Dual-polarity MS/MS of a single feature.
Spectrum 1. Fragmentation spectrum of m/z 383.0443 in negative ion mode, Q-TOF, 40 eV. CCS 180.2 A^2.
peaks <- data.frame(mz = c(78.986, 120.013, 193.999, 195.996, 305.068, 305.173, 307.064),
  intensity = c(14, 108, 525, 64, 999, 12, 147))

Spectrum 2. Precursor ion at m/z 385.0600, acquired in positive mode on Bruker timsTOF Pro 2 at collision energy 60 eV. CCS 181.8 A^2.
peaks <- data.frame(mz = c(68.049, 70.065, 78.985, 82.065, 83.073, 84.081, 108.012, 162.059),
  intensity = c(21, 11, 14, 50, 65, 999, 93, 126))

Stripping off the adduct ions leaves 384.0516 from 383.0443 as [M-H]-, 384.0527 from 385.0600 as [M+H]+.
What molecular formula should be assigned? C14H16ClF3N2O3S. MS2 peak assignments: from the [M+H]+ precursor, 162.059 C6H12NO2S+; 108.012 C2H6NO2S+; 84.081 C5H10N+; 83.073 C5H9N+; 82.065 C5H8N+. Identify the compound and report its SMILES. CS(=O)(=O)N1CCCC(C(=O)Nc2ccc(Cl)c(C(F)(F)F)c2)C1. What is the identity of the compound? N-[4-chloro-3-(trifluoromethyl)phenyl]-1-methanesulfonylpiperidine-3-carboxamide.
